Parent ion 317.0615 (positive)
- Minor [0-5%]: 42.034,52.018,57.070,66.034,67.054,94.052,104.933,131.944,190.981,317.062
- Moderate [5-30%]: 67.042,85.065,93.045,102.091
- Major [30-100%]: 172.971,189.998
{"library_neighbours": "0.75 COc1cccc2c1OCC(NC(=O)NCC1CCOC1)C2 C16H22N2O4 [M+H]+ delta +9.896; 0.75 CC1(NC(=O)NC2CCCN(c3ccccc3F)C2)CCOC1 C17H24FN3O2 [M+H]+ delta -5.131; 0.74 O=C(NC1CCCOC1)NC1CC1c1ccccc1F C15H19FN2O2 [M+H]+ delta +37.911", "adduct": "[M+H]+", "formula": "C11H17BrN4O2", "fragments": "189.998 C5H9BrN3+; 172.971 C5H6BrN2+; 102.091 C5H12NO+; 94.052 C5H6N2+; 93.045 C5H5N2+; 85.065 C5H9O+; 67.054 C5H7+; 67.042 C4H5N+", "smiles": "Cn1cc(Br)c(CNC(=O)NC2CCCOC2)n1", "instrument": "Orbitrap ID-X, MSn scans merged into one pseudo-MS2", "collision_energy": "merged NCE 15/20/40/60"}
